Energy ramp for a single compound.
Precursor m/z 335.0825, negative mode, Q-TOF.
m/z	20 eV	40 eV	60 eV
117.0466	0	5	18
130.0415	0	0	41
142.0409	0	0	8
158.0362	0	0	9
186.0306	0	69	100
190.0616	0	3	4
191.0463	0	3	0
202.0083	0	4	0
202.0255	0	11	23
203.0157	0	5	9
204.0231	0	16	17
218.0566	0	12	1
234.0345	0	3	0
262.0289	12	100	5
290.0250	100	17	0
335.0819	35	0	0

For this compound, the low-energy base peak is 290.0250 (C12H8N3O4S-) and the high-energy base peak is 186.0306 (C9H4N3O2-).
Which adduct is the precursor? [M-H]-
Top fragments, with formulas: 290.0250 C12H8N3O4S-; 262.0289 C11H8N3O3S-; 218.0566 C10H8N3O3-; 204.0231 C9H6N3OS-; 202.0255 C9H4N3O3-; 186.0306 C9H4N3O2-; 130.0415 C7H4N3-
Neutral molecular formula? C14H16N4O4S
Tentative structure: COC(=O)c1cc(C)nc2nc(SCC(=O)N(C)C)[nH]c(=O)c12
